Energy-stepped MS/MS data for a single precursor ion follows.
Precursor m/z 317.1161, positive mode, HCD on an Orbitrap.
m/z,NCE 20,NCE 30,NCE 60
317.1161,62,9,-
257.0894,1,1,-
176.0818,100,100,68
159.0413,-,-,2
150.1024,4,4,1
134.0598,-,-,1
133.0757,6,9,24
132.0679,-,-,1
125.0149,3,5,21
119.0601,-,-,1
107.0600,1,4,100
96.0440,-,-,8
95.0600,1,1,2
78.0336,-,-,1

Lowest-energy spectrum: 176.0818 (C9H10N3O+) on top. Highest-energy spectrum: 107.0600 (C6H7N2+) on top.
- Ionized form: [M+H]+
- Exercise: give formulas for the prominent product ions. 176.0818 C9H10N3O+, 133.0757 C8H9N2+, 125.0149 C7H6Cl+, 107.0600 C6H7N2+
- Give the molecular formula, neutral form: C16H17ClN4O
- Canonical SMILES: O=C(NCc1ccc(Cl)cc1)NC1CN(c2ccccn2)C1
- Name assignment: 1-[(4-chlorophenyl)methyl]-3-[1-(pyridin-2-yl)azetidin-3-yl]urea
